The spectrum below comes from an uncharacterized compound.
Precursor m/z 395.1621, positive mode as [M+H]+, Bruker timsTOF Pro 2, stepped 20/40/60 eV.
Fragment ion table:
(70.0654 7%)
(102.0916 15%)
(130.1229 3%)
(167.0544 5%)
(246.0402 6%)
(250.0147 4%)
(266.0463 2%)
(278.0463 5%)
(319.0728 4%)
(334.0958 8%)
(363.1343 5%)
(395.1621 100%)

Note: [M+H]+ assumed; M = 395.1621 - 1.0073 = 394.1548 Da.
130 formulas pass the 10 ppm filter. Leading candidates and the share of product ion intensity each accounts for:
C15H19F5N6O +2.0 ppm, 74%
C19H23FN2O6 +2.1 ppm, 66%
C17H25F3N2O3S +2.6 ppm, 80%
Formula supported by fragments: C17H25F3N2O3S, +2.6 ppm, RDBE 5.
Taking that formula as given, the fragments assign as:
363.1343 C16H22F3N2O2S+, loss of methanol (CH4O)
334.0958 C14H17F3N2O2S+, loss of C3H9O
319.0728 C13H14F3N2O2S+, loss of C4H12O
278.0463 C11H11F3NO2S+, loss of C6H15NO
250.0147 C9H7F3NO2S+, loss of C8H19NO
102.0916 C5H12NO+, loss of C12H14F3NO2S
70.0654 C4H8N+, loss of C13H18F3NO3S
Structural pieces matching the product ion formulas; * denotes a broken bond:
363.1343 *CCN1CCN(c2ccc(S(C)(=O)=O)cc2C(F)(F)F)CC1CC
334.0958 *N1CCN(c2ccc(S(C)(=O)=O)cc2C(F)(F)F)CC1CC
278.0463 *CCN(C*)c1ccc(S(C)(=O)=O)cc1C(F)(F)F
102.0916 *CCN(*)CCOC
What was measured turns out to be CCC1CN(c2ccc(S(C)(=O)=O)cc2C(F)(F)F)CCN1CCOC, i.e. C17H25F3N2O3S.
